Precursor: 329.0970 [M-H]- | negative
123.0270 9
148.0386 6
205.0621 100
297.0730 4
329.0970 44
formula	C17H18N2O3S
groups	amide, methoxy, benzene ring, thiophene
smiles	CNC(=O)c1ccc(OC)c(NC(=O)c2sccc2C2CC2)c1
instrument	Bruker timsTOF Pro 2
collision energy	20 eV
ccs	182.9
